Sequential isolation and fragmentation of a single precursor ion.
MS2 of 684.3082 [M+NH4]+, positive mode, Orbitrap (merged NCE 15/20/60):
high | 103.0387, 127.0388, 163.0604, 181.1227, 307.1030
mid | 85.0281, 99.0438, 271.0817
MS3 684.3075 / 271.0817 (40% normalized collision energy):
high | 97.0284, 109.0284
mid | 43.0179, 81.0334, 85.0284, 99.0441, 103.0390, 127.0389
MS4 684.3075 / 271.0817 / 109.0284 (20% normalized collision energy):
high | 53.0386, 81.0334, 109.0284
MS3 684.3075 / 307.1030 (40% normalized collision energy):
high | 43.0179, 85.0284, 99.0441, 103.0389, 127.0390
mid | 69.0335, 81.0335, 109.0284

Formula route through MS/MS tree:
C29H50NO17+, minus C17H35NO10 gives C12H15O7+, minus C6H10O5 gives C6H5O2+
C29H50NO17+, minus C17H31NO8 gives C12H19O9+
Formula: C29H46O17
Class: Lipids and lipid-like molecules / Saccharolipids
Smiles: C=CC(C)(CCC=C(C)C(=O)OC)OC1OC(COC(=O)CC(C)(O)CC(=O)O)C(OC2OC(CO)C(O)C(O)C2O)C(O)C1O
